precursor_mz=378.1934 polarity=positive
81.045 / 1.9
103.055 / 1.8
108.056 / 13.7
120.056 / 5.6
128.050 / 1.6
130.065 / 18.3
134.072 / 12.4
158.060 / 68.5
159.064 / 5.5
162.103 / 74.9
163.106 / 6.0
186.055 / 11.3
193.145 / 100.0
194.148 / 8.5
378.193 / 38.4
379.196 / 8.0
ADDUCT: [M+H]+
FORMULA: C21H23N5O2
GROUPS: amide; benzene ring; pyridine; piperidine
SMILES: [nH]1c(=O)c(CC(=O)N(C)C2CCCN(c3cccnn3)C2)cc2ccccc12
INSTRUMENT: Bruker timsTOF Pro 2
COLLISION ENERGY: 20/40/60 eV combined
CCS: 185.4
